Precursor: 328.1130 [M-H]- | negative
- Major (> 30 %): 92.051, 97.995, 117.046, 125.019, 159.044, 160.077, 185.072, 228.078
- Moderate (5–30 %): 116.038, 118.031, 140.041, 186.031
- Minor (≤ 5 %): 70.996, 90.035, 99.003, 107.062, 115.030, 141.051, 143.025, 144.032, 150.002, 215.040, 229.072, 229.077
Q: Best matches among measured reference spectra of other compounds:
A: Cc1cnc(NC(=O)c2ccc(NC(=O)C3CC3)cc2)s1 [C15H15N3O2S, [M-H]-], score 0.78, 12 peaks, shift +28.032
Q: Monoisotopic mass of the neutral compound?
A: 329.1198
Q: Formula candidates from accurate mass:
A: C17H19N3O2S (+1.5 ppm), C11H25Cl2N5S (-1.5 ppm), C10H22ClFN5O2P (+5.8 ppm), C17H16FN3O3 (+8.2 ppm); 52 CHNOPSFCl formulas within 10 ppm
Q: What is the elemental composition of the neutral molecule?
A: C17H19N3O2S
Q: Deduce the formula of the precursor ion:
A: C17H18N3O2S-
Q: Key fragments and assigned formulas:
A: 185.072 C11H9N2O-; 159.044 C10H7O2-; 125.019 C5H5N2S-; 117.046 C7H5N2-; 97.995 C3H2N2S-
Q: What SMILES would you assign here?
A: CC(C)c1cnc(NC(=O)c2ccc(NC(=O)C3CC3)cc2)s1
Q: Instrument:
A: Bruker timsTOF Pro 2
Q: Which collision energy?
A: 60 eV
Q: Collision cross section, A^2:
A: 190.8
